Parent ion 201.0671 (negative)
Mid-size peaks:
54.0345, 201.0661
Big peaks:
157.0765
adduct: [M-H]-
formula: C11H10N2O2
precursor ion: C11H9N2O2-
fragments: 157.0765 C10H9N2-
groups: carboxylic acid; benzene ring; pyrazole
smiles: Cc1c(-c2ccccc2)n[nH]c1C(=O)O
name: 4-methyl-3-phenyl-1H-pyrazole-5-carboxylic acid
instrument: Orbitrap ID-X
collision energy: stepped or merged NCE 15/20/60
